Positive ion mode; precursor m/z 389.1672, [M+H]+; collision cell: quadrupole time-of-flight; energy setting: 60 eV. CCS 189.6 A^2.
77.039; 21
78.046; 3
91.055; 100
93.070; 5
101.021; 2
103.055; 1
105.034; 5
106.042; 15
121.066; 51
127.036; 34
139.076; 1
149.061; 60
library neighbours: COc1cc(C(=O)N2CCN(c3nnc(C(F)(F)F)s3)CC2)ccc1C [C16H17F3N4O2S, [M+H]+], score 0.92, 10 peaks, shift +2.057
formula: C21H22F2N2O3
fragments: 127.036 C7H5F2+, 93.070 C7H9+, 78.046 C6H6+, 77.039 C6H5+
diagnostic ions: 77.039 = phenyl
smiles: c1(C(=O)N2CCN(C(=O)Cc3ccc(F)c(F)c3)CC2)ccc(C)c(OC)c1
name: 2-(3,4-difluorophenyl)-1-[4-(3-methoxy-4-methylbenzoyl)piperazin-1-yl]ethan-1-one
